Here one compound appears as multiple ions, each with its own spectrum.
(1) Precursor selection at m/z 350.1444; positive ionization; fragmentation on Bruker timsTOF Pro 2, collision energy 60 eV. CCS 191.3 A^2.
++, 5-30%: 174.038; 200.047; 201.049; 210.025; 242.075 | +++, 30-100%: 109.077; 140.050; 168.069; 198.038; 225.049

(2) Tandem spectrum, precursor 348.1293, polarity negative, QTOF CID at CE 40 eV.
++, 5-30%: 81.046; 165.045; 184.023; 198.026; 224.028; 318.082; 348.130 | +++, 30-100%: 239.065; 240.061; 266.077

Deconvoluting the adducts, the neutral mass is 349.1371 from 350.1444 as [M+H]+; 349.1366 from 348.1293 as [M-H]-.
formula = C19H19N5S
fragments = from the [M-H]- precursor, 266.077 C15H12N3S-; 240.061 C13H10N3S-; 239.065 C14H11N2S-; 224.028 C12H6N3S-; 81.046 C4H5N2-
smiles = Cc1nc(NC(C)c2ccnn2C)c2cc(-c3ccccc3)sc2n1
